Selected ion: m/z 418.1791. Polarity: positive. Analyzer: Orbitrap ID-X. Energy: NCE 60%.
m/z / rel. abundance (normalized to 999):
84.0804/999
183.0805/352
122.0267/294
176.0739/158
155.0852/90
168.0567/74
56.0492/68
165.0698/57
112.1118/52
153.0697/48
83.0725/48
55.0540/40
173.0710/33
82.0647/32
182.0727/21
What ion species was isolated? [M+H]+
Which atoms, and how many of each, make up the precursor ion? C21H28N3O4S+
Annotated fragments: 183.0805 C13H11O+; 176.0739 C7H14NO2S+; 155.0852 C12H11+; 122.0267 C3H8NO2S+; 84.0804 C5H10N+
Characteristic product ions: 84.0804 = tetrahydropyridinium (piperidine type)
Molecular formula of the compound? C21H27N3O4S
In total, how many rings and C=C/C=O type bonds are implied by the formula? 10
Functional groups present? sulfonamide; urea; benzene ring; piperidine
Assigned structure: CCS(=O)(=O)N1CCC(NC(=O)NCc2cccc(Oc3ccccc3)c2)CC1
